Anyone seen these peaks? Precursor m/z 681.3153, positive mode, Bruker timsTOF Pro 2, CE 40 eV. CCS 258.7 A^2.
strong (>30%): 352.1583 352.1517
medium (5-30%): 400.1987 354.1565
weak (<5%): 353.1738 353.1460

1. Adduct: [2M+Na]+
2. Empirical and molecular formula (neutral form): C19H23NO4
3. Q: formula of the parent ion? C38H46N2NaO8+
